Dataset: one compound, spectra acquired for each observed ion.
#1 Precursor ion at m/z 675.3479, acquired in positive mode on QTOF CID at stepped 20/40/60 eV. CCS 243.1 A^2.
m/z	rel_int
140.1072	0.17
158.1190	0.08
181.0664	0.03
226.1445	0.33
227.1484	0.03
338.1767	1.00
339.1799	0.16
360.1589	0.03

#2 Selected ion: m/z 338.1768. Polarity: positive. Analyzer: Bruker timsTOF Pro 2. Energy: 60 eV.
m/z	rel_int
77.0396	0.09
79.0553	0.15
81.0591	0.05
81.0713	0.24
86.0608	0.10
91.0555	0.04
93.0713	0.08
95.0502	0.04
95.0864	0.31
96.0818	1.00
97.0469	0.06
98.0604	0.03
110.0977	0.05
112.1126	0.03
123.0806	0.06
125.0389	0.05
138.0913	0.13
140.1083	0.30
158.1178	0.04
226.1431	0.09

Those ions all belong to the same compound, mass 337.1703 from 675.3479 as [2M+H]+; 337.1695 from 338.1768 as [M+H]+.
Formula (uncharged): C18H24FNO4. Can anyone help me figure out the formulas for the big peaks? from the [2M+H]+ precursor, 338.1767 C18H25FNO4+; 181.0664 C10H10FO2+; 158.1190 C8H16NO2+; 140.1072 C8H14NO+. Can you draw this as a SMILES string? O=C(O)CCC1CCCN(C(=O)CCCOc2ccccc2F)C1.
